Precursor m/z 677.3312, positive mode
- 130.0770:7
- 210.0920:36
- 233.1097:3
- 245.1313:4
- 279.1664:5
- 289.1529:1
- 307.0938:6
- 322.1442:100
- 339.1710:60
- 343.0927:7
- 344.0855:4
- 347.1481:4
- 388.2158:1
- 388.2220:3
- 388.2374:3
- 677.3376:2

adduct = [2M+H]+
formula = C20H22N2O3
precursor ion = C40H45N4O6+
fragments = 339.1710 C20H23N2O3+, 322.1442 C20H20NO3+, 210.0920 C14H12NO+
groups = carboxylic acid, amide, primary amine, benzene ring
smiles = C1CC(NC(=O)c2cccc(-c3ccc(CN)cc3)c2)CC1C(=O)O
name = rac-(1R,3S)-3-[4'-(aminomethyl)-[1,1'-biphenyl]-3-amido]cyclopentane-1-carboxylic acid
instrument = Bruker timsTOF Pro 2
collision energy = stepped 20/40/60 eV
ccs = 248.7
